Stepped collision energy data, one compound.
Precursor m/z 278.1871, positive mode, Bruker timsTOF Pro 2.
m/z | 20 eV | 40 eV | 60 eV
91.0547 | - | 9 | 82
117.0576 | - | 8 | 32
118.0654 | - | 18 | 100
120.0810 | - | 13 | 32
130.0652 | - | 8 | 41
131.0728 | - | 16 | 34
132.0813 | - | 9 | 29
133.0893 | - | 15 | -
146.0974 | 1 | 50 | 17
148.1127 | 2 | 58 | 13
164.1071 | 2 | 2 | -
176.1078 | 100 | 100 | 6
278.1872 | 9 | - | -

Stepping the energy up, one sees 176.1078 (C11H14NO+) lose its lead to 118.0654 (C8H8N+).
1. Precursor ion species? [M+H]+
2. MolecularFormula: C15H23N3O2
3. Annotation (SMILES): CC(N)C(=O)N(C)Cc1ccccc1N1CCOCC1
